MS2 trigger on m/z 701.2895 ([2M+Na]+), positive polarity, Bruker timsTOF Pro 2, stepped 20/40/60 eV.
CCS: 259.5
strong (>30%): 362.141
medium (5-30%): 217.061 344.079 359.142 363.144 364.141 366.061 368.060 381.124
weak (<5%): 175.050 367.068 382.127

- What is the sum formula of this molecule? C17H25NO4S
- What's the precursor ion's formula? C34H50N2NaO8S2+
- Which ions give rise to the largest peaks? 362.141 C17H25NNaO4S+
